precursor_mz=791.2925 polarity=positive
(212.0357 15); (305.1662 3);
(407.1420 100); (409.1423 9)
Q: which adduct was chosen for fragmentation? [2M+Na]+. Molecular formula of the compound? C18H25FN2O4S. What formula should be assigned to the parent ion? C36H50F2N4NaO8S2+. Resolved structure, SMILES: CS(=O)(=O)CC1(CNC(=O)N2CCC(Oc3ccc(F)cc3)CC2)CC1. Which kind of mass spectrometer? Bruker timsTOF Pro 2. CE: 60 eV. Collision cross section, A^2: 280.7.
